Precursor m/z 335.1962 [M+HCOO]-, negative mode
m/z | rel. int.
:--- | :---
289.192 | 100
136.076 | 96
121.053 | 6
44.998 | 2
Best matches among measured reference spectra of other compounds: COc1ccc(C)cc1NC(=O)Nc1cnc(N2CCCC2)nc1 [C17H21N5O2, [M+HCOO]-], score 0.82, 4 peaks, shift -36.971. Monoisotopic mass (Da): 290.1994. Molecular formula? C17H26N2O2. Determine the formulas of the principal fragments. 289.192 C17H25N2O2-, 136.076 C8H10NO-, 121.053 C7H7NO-. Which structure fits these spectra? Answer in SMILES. CCc1ccc(O)c(NC(=O)CC(C)C2CCCNC2)c1. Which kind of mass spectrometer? Orbitrap ID-X. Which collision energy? stepped or merged NCE 15/20/60.
